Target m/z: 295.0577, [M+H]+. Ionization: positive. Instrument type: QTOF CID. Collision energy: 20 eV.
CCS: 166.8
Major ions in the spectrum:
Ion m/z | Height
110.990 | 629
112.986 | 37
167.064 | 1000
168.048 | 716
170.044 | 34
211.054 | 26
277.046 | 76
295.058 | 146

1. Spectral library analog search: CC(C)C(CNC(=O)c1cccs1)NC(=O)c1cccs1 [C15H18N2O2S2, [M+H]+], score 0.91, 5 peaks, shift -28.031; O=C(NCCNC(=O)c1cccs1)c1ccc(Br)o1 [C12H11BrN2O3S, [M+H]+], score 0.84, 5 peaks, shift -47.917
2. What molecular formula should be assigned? C13H14N2O2S2
3. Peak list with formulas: 168.048 C8H10NOS+, 167.064 C8H11N2S+, 110.990 C5H3OS+
4. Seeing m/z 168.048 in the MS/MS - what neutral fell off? C5H5NOS
5. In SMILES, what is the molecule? CC(CNC(=O)c1cccs1)NC(=O)c1cccs1
